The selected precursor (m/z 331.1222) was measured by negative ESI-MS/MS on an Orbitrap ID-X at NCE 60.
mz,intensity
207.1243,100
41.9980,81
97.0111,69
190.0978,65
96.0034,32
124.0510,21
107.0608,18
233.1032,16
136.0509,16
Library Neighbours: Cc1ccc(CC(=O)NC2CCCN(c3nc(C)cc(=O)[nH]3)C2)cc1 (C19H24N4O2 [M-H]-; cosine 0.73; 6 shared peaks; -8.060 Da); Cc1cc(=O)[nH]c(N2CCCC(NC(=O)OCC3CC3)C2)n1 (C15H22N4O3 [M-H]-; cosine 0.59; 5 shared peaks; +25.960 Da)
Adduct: [M-H]-
Candidate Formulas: C13H24ClF3N2S (-1.8 ppm), C14H22FN2O4P (-1.9 ppm), C8H19ClF2N8O2 (+2.2 ppm), C16H17FN4O3 (+3.0 ppm), C16H20N4O2S (-3.7 ppm); 31 CHNOPSFCl formulas within 5 ppm
Formula: C16H20N4O2S
Fragments: 233.1032 C11H13N4O2-, 207.1243 C10H15N4O-, 190.0978 C10H12N3O-, 124.0510 C5H6N3O-, 107.0608 C6H7N2-, 97.0111 C5H5S-, 96.0034 C5H4S-, 41.9980 CNO-
Smiles: Cc1cc(=O)nc(N2CCC(NC(=O)Cc3cccs3)CC2)[nH]1
Name: N-(1-(4-methyl-6-oxo-1,6-dihydropyrimidin-2-yl)piperidin-4-yl)-2-(thiophen-2-yl)acetamide
